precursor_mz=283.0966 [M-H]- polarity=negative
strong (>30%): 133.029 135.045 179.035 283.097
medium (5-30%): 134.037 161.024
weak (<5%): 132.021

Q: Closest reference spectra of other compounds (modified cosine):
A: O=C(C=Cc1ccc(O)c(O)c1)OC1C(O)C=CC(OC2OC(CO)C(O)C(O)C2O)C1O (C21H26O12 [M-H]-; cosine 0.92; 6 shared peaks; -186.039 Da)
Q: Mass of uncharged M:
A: 284.1049
Q: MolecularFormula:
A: C17H16O4
Q: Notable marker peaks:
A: 179.035 = caffeate
Q: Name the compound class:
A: Phenylpropanoids and polyketides > Cinnamic acids and derivatives > Hydroxycinnamic acids and derivatives
Q: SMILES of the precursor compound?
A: O=C(C=Cc1ccc(O)c(O)c1)OCCc1ccccc1
Q: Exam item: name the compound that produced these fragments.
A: Caffeic acid phenethyl ester
Q: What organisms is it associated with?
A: Populus violascens, Populus szechuanica, Populus deltoides
Q: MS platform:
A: Orbitrap ID-X
Q: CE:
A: NCE 20/30/45/60 merged
